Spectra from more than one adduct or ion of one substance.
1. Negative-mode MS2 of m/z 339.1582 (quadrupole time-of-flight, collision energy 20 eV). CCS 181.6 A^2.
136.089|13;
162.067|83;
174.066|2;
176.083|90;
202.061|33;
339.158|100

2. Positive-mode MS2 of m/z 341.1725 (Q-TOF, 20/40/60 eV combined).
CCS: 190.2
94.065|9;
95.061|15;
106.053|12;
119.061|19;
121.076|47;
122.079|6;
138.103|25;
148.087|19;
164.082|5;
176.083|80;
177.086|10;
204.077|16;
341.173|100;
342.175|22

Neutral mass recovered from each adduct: 340.1655 from 339.1582 as [M-H]-, 340.1652 from 341.1725 as [M+H]+.
Question: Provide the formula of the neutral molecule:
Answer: C17H20N6O2
Question: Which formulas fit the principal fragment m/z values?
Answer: from the [M+H]+ precursor, 176.083 C9H10N3O+; 148.087 C8H10N3+; 138.103 C7H12N3+; 121.076 C7H9N2+; 119.061 C7H7N2+
Question: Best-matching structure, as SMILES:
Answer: Cc1nc2cc(=O)[nH]n2c(C)c1CC(=O)NC1CC(c2ncc[nH]2)C1
